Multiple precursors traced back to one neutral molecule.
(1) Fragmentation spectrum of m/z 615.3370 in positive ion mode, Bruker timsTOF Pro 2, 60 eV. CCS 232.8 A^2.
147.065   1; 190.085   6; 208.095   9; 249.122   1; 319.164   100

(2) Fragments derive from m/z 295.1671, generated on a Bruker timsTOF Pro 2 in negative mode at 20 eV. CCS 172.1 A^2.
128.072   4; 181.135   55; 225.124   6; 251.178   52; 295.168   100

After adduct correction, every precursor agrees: 296.1739 from 615.3370 as [2M+Na]+; 296.1744 from 295.1671 as [M-H]-.
1. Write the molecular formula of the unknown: C15H24N2O4
2. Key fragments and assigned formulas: from the [M-H]- precursor, 251.178 C14H23N2O2-; 225.124 C11H17N2O3-; 181.135 C10H17N2O-; 128.072 C6H10NO2-
3. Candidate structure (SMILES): C1CC(C(=O)N2CCCC(C(=O)O)C2)N(C(=O)CCC)C1
